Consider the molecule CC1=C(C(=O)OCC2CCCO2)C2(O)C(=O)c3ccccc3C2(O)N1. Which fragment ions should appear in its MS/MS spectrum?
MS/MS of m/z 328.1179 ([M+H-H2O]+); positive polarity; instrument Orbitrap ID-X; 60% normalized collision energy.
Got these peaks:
43.0177 366
67.0539 205
115.0540 198
129.0333 493
143.0489 334
155.0489 316
157.0282 499
171.0440 999
172.0758 243
200.0705 373
